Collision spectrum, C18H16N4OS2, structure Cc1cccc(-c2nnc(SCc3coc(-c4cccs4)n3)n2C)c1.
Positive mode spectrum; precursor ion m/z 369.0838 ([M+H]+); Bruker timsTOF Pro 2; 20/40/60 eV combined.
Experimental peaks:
Dominant: 109.0110, 164.0171
Intermediate: 369.0842, 136.0221
Minor: 111.0068, 166.0140
Collision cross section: 188.6
